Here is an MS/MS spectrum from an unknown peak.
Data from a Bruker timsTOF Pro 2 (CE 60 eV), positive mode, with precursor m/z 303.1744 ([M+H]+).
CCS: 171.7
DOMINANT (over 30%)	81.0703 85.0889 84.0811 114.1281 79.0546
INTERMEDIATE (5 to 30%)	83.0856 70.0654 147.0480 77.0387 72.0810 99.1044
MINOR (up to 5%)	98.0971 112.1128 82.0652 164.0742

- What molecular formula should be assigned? C14H26N2O3S
- Annotated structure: CC(N(C)C(=O)NCC1CCS(=O)(=O)CC1)C1(C)CC1
